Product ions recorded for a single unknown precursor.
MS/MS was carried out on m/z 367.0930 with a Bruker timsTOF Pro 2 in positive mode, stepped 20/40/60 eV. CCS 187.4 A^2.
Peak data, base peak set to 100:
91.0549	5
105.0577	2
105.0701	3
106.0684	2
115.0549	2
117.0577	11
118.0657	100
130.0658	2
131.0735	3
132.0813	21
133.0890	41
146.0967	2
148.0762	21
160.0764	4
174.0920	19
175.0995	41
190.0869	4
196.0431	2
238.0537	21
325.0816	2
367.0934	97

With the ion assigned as [M+H]+, the free molecule has mass 367.0930 - 1.0073 = 366.0857.
Taking C17H16F2N2O3S from the 154 candidates at 10 ppm (+2.1 ppm error, RDBE 10).
Breaking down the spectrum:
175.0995 C11H13NO+, loss of C6H4F2NO2S
148.0762 C9H10NO+, loss of C8H7F2NO2S
133.0890 C9H11N+, loss of C8H6F2NO3S
132.0813 C9H10N+, loss of C8H7F2NO3S
118.0657 C8H8N+, loss of C9H9F2NO3S
Fragmentation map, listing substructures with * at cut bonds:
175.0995 *c1ccc2c(c1)CC(C)N2C(C)=O
133.0890 *c1ccc2c(c1)CC(C)N2*
132.0813 *c1ccc2c(c1)CC(C)N2*
It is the C17H16F2N2O3S compound drawn as CC(=O)N1c2ccc(S(=O)(=O)Nc3cc(F)cc(F)c3)cc2CC1C.
